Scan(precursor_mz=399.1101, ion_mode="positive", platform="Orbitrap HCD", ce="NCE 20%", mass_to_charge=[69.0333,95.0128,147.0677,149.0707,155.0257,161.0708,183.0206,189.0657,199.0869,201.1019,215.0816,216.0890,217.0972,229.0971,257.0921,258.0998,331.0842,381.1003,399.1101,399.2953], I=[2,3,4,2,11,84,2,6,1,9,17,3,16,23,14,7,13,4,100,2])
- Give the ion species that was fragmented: [M+H]+
- Which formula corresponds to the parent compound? C21H19ClN2O4
- SMILES: Cc1ccc(NC(=O)c2ccco2)cc1NC(=O)COc1ccc(Cl)cc1C
